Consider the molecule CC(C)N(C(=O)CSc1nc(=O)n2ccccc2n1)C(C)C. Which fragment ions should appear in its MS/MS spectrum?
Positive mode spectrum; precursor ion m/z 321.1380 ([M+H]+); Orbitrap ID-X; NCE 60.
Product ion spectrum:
strong (>30%): 56.0128 96.0441 [C5H6NO+] 132.0555 192.0226 [C8H6N3OS+]
medium (5-30%): 58.0648 [C3H8N+] 85.9692 120.0554 [C6H6N3+] 121.0394 146.0347 [C7H4N3O+] 164.0455 178.0070 [C7H4N3OS+] 220.0178 [C9H6N3O2S+]
weak (<5%): 60.0805 [C3H10N+] 78.0337 [C5H4N+] 100.1118 [C6H14N+] 102.1274 [C6H16N+] 152.0275 [C6H6N3S+]
